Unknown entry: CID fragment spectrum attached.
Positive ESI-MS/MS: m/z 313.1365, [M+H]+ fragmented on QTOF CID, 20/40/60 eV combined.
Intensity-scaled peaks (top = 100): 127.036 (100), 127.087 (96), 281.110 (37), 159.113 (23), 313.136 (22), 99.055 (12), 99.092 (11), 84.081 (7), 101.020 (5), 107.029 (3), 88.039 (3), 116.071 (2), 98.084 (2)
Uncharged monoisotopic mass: 312.1285. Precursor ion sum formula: C15H19F2N2O3+. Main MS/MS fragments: 281.110 C14H15F2N2O2+, 127.087 C6H11N2O+, 127.036 C7H5F2+. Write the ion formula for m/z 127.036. C7H5F2+. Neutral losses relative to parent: CH4O (methanol) to 281.110. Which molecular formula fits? C15H18F2N2O3. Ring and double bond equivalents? 7. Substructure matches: amide; methoxy; carbamate; benzene ring; aryl fluoride. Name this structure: methyl 4-[2-(2,5-difluorophenyl)acetyl]-1,4-diazepane-1-carboxylate. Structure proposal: O=C(OC)N1CCCN(C(=O)Cc2cc(F)ccc2F)CC1.
